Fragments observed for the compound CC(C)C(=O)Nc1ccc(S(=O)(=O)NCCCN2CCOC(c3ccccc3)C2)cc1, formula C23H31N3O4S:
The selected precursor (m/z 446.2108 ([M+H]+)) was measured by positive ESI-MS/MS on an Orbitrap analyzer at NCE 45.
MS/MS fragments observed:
n | m/z | int | assignment
1 | 58.0651 | 10 | C3H8N+
2 | 74.0599 | 13 | C3H8NO+
3 | 105.0699 | 78 | C8H9+
4 | 108.0443 | 7 | 
5 | 111.0917 | 4 | C6H11N2+
6 | 129.1023 | 11 | C6H13N2O+
7 | 132.0807 | 7 | C9H10N+
8 | 134.0965 | 5 | C9H12N+
9 | 146.0968 | 4 | C10H12N+
10 | 156.0116 | 14 | C6H6NO2S+
11 | 160.1121 | 6 | C11H14N+
12 | 162.0915 | 10 | C10H12NO+
13 | 163.0535 | 3 | C5H11N2O2S+
14 | 164.1072 | 8 | C10H14NO+
15 | 176.1073 | 3 | C11H14NO+
16 | 178.0421 | 4 | 
17 | 178.1228 | 100 | C11H16NO+
18 | 226.0535 | 76 | C10H12NO3S+
19 | 283.1115 | 6 | 
20 | 326.1541 | 10 | 
